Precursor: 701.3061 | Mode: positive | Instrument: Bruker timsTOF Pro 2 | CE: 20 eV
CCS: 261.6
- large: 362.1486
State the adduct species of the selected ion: [2M+Na]+. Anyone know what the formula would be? C19H21N3O3.
